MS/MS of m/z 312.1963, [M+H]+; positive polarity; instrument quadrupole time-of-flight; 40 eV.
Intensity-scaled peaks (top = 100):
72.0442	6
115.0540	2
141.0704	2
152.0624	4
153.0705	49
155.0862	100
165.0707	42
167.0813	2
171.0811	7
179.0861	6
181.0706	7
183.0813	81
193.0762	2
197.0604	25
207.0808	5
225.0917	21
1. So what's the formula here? C20H25NO2
2. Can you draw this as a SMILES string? CCC(C)(C)NC(=O)CCOc1ccccc1-c1ccccc1
